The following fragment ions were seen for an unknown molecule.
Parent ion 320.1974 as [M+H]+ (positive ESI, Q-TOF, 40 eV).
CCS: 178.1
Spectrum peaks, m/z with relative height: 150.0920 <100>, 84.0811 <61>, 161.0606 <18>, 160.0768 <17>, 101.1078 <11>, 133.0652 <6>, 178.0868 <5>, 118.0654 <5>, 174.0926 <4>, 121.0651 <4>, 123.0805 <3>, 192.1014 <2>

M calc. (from [M+H]+): 320.1974 - 1.0073 = 319.1901 Da
Mass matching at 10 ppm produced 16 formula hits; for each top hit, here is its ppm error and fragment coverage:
C10H25N9OS -0.5 ppm, 86%
C17H25N3O3 +1.7 ppm, 100%
C15H22FN7 -6.1 ppm, 81%
C10H22FN9O2 +6.5 ppm, 78%
C12H23F2N7O -9.7 ppm, 79%
The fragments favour C17H25N3O3 (+1.7 ppm; RDBE 7).
Assigned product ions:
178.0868 C10H12NO2+, loss of C7H14N2O
174.0926 C11H12NO+, loss of C6H14N2O2
161.0606 C10H9O2+, loss of C7H17N3O
160.0768 C10H10NO+, loss of C7H16N2O2
150.0920 C9H12NO+, loss of C8H14N2O2
133.0652 C9H9O+, loss of C8H17N3O2
118.0654 C8H8N+, loss of C9H18N2O3
101.1078 C5H13N2+, loss of C12H13NO3
84.0811 C5H10N+, loss of C12H16N2O3; tetrahydropyridinium (piperidine type)
Proposed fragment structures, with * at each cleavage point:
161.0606 *C(=O)C(*)Cc1cccc(OC)c1
160.0768 *c1cccc(CC(*)NC(C)=O)c1
150.0920 *NC(*)Cc1cccc(OC)c1
133.0652 *C(*)Cc1cccc(OC)c1
Pretty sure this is C(c1cccc(OC)c1)C(NC(C)=O)C(=O)N1CCCC(N)C1 - formula checks out as C17H25N3O3.
